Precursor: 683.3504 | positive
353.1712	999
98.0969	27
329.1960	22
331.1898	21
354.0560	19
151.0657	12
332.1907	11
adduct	[2M+Na]+
formula	C16H22N6O2
rdbe	9
groups	urea, pyrimidine
smiles	CCc1ncc(NC(=O)N2CCCCCC2c2noc(C)n2)cn1
name	N-(2-ethylpyrimidin-5-yl)-2-(5-methyl-1,2,4-oxadiazol-3-yl)azepane-1-carboxamide
instrument	Bruker timsTOF Pro 2
collision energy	20/40/60 eV combined
ccs	247.4
